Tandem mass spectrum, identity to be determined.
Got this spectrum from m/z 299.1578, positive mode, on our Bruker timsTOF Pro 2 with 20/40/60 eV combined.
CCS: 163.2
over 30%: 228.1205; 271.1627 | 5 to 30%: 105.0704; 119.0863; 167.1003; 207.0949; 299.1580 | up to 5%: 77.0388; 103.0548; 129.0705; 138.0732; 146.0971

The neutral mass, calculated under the [M+H]+ assumption, is 299.1578 - 1.0073 = 298.1505 Da.
Mass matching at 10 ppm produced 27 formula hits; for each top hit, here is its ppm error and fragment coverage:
C10H18N8O3 +1.1 ppm, 100%
C15H20F2N2O2 +4.2 ppm, 100%
C8H23N6O4P -4.4 ppm, 84%
C18H19FN2O +8.0 ppm, 100%
C8H17F3N8O +9.3 ppm, 85%
Fragments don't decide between C15H20F2N2O2 and C10H18N8O3 here. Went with C15H20F2N2O2 (+4.2 ppm, RDBE 6).
Product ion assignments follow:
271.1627 C14H21F2N2O+, loss of carbon monoxide (CO)
228.1205 C12H16F2NO+, loss of C3H5NO
207.0949 C8H13F2N2O2+, loss of C7H8
167.1003 C6H13F2N2O+, loss of C9H8O
105.0704 C8H9+, loss of C7H12F2N2O2
Identified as Cc1ccccc1C1C(=O)NCCN1CCOCC(F)F (molecular formula C15H20F2N2O2).
